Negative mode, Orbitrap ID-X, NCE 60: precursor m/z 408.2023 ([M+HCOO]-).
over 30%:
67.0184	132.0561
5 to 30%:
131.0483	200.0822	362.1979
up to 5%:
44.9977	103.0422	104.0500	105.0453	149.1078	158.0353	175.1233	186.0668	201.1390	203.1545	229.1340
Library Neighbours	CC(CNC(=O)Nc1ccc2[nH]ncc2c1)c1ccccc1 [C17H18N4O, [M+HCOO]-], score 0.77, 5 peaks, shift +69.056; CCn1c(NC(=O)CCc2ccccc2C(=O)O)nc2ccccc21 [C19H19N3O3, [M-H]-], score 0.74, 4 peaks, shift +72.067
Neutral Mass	363.2059
Candidate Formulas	C18H31F2NO2S (-0.7 ppm), C17H30FNO6 (-4.5 ppm), C21H25N5O (-5.0 ppm); 15 CHNOPSFCl formulas within 5 ppm
Formula	C21H25N5O
Fragments	362.1979 C21H24N5O-; 132.0561 C7H6N3-; 67.0184 C4H3O-
Groups	amide, benzene ring, imidazole, pyrazole
Smiles	O=C(Nc1ccc2[nH]ncc2c1)C1CCn2c(cnc2C2CCCCC2)C1
